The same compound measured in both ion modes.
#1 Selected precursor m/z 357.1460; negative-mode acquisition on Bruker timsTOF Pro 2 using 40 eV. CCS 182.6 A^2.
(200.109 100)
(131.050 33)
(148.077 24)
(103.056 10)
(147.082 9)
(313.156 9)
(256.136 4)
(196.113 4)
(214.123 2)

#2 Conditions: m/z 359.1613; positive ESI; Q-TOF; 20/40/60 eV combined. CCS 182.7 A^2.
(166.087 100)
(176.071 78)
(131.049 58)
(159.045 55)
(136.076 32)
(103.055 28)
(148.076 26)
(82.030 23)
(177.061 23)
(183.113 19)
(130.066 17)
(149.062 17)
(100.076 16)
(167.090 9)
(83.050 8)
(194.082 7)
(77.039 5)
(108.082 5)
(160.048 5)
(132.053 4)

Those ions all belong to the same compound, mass 358.1533 from 357.1460 as [M-H]-; 358.1540 from 359.1613 as [M+H]+.
Formula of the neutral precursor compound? C19H22N2O5. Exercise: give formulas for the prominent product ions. from the [M+H]+ precursor, 176.071 C10H10NO2+; 166.087 C9H12NO2+; 159.045 C10H7O2+; 136.076 C8H10NO+; 131.049 C9H7O+. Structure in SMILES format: Cc1cc(C2(NC(=O)CCc3ccccc3C(=O)O)CCOCC2)on1. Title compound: 2-(2-{[4-(3-methyl-1,2-oxazol-5-yl)oxan-4-yl]carbamoyl}ethyl)benzoic acid.
